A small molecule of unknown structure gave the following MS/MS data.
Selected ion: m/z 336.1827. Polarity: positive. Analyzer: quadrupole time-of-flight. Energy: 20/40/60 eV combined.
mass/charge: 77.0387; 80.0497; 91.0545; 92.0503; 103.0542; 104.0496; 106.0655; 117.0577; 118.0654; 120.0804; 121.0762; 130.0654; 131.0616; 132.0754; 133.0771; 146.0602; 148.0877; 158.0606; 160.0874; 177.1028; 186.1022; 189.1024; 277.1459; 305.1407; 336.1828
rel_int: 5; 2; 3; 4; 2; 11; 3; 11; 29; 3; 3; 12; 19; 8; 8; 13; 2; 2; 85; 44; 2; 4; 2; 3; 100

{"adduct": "[M+H]+", "formula": "C19H21N5O", "smiles": "Cc1cc(C)c(C#N)c(NCC2CC(=O)N(C)C2c2cccnc2)n1", "name": "4,6-dimethyl-2-({[(2R,3S)-1-methyl-5-oxo-2-(pyridin-3-yl)pyrrolidin-3-yl]methyl}amino)pyridine-3-carbonitrile"}
